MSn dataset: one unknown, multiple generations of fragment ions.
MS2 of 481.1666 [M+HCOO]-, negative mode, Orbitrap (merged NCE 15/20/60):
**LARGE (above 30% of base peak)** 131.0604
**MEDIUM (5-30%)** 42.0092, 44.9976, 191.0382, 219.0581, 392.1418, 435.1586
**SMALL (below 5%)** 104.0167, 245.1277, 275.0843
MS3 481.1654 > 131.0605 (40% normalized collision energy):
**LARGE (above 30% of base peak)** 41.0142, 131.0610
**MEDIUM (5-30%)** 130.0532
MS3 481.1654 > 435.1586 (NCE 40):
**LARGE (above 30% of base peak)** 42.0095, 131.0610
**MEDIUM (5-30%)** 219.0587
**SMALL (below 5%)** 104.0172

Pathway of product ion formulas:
C23H25N6O4S- -(CH2O2)-> C22H23N6O2S-
Q: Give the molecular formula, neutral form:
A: C22H24N6O2S
Q: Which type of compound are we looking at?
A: Azoles / Tetrazoles
Q: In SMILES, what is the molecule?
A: COc1ccc2c(CCNC(=O)C(C)Sc3nnnn3-c3cccc(C)c3)c[nH]c2c1
